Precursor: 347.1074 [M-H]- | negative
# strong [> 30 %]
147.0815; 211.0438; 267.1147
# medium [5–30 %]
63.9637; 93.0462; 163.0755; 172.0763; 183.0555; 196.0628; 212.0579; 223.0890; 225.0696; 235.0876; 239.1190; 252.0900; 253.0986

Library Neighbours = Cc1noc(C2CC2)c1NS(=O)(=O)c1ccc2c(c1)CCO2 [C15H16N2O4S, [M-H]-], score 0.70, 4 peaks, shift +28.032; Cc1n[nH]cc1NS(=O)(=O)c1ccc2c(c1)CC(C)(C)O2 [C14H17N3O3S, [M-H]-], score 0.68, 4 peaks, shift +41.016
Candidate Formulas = C17H20N2O4S (+0.9 ppm), C14H21FN2O5S (-2.4 ppm), C13H24F3O3PS (+3.1 ppm), C13H16N8O2S (+8.6 ppm), C12H24ClF2N2O3P (-9.9 ppm); 90 CHNOPSFCl formulas within 10 ppm
Formula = C17H20N2O4S
Fragments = 211.0438 C10H11O3S-; 147.0815 C10H11O-; 93.0462 C5H5N2-; 63.9637 O2S-
Smiles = COc1ccc(C)nc1NS(=O)(=O)c1ccc2c(c1)CC(C)(C)O2
Name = N-(3-methoxy-6-methylpyridin-2-yl)-2,2-dimethyl-2,3-dihydro-1-benzofuran-5-sulfonamide
Instrument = Bruker timsTOF Pro 2
Collision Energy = 60 eV
Ccs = 185.3
